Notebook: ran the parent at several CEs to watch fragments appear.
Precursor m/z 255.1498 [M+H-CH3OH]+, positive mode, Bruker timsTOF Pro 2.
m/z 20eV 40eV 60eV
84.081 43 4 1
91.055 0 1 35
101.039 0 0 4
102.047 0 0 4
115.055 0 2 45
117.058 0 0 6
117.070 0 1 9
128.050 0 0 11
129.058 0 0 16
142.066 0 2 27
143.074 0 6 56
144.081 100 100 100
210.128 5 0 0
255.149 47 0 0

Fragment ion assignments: 144.081 C10H10N+; 143.074 C10H9N+; 142.066 C10H8N+; 129.058 C9H7N+; 128.050 C9H6N+; 115.055 C9H7+; 84.081 C5H10N+
Best-fit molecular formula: C17H22N2O2
Connectivity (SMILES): COC1(CNC(=O)Cc2c[nH]c3cc(C)ccc23)CCC1
